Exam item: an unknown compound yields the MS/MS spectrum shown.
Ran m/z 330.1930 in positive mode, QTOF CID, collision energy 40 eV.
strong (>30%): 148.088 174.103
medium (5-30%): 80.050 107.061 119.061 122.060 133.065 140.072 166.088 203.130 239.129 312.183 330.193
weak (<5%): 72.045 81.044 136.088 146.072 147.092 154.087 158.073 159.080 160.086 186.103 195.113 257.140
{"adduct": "[M+H]+", "neutral_mass": "329.1852", "formula": "C17H23N5O2", "rdbe": "9", "smiles": "C1C(N2CC(C(=O)N(C)C)CC2=O)CN1c1ccnc(C2CC2)n1"}
